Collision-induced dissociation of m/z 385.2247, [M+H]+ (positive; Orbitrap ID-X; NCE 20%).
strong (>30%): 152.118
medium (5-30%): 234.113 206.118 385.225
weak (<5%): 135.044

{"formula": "C21H28N4O3", "smiles": "COc1ccccc1C(=O)NC(C(=O)N1CCC(c2nccn2C)C1)C(C)C"}
